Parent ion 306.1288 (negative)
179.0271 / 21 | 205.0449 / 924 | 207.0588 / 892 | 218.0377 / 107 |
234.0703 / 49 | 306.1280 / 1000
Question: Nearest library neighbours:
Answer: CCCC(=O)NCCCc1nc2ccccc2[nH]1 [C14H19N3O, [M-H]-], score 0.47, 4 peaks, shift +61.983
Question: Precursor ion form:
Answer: [M-H]-
Question: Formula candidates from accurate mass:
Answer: C23H17N (-0.1 ppm), C15H21N3O2S (+2.0 ppm), C20H18FNO (-3.8 ppm); 31 CHNOPSFCl formulas within 10 ppm
Question: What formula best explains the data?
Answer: C15H21N3O2S
Question: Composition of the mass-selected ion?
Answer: C15H20N3O2S-
Question: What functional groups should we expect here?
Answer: alcohol; tertiary amine; piperidine; thiophene; pyrimidine
Question: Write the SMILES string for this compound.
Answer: C(C)(c1nc2sc(C)c(C)c2c(=O)[nH]1)N1CCCC(O)C1
Question: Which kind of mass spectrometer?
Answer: Bruker timsTOF Pro 2
Question: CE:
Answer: 40 eV
Question: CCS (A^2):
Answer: 178.2
